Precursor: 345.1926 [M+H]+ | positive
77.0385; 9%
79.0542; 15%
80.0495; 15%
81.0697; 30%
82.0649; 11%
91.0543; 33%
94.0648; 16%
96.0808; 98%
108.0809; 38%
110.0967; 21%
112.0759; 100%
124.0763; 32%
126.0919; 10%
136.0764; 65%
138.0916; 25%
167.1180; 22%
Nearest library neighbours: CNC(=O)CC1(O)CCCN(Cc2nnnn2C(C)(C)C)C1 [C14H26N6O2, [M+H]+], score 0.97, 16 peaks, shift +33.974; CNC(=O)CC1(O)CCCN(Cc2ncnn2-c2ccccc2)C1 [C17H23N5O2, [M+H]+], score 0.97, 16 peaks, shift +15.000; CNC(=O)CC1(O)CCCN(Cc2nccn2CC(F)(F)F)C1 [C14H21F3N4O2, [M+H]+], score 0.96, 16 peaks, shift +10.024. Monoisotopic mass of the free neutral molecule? 344.1848. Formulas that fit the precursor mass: C18H24N4O3 (+1.4 ppm), C14H28F3N2O2P (+3.7 ppm), C14H30ClFN2O4 (-7.2 ppm), C11H29N4O6P (+8.3 ppm); 44 CHNOPSFCl formulas within 10 ppm. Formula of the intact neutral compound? C18H24N4O3. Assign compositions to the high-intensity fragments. 136.0764 C8H10NO+; 112.0759 C6H10NO+; 108.0809 C7H10N+; 96.0808 C6H10N+; 91.0543 C7H7+. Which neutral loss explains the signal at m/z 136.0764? C10H15N3O2. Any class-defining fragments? 91.0543 = benzyl/tropylium. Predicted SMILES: c1ccccc1Cc1noc(CN2CCCC(O)(CC(=O)NC)C2)n1. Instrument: Bruker timsTOF Pro 2. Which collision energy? 60 eV. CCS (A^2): 179.1.
